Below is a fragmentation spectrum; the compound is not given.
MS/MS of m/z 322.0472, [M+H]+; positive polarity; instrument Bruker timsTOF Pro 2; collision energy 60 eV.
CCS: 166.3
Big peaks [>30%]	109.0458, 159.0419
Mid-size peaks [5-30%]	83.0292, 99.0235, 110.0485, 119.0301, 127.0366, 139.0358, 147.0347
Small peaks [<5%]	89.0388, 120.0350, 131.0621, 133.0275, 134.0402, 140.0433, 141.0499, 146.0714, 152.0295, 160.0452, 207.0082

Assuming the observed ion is [M+H]+, M is 322.0472 - 1.0073 = 321.0399 Da.
82 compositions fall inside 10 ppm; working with C11H10F3N3O3S (+1.3 ppm; RDBE 7).
Fragment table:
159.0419 C8H6F3+, loss of C3H5N3O3S
139.0358 C8H5F2+, loss of C3H6FN3O3S
All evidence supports C11H10F3N3O3S with the connectivity S(=O)(=O)(Nc1noc(C)n1)c1ccc(C)c(C(F)(F)F)c1.
